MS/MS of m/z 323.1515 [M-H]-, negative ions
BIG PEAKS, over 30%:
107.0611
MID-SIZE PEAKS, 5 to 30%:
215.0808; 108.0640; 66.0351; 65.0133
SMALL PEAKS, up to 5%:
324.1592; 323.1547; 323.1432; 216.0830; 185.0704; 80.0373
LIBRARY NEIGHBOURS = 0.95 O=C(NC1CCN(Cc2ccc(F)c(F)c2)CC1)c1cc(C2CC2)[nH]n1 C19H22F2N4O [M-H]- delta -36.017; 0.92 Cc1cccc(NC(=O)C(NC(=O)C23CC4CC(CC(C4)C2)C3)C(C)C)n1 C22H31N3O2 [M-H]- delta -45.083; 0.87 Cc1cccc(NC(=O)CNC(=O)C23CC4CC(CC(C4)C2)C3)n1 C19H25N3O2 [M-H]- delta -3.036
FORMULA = C18H20N4O2
FRAGMENTS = 215.0808 C12H11N2O2-; 107.0611 C6H7N2-; 66.0351 C4H4N-; 65.0133 C3HN2-
GROUPS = amide; lactam; benzene ring; pyrazole
SMILES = O=C(NCc1cccc(N2CCCC2=O)c1)c1cc(C2CC2)[nH]n1
INSTRUMENT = Bruker timsTOF Pro 2
COLLISION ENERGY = 40 eV
CCS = 179.6
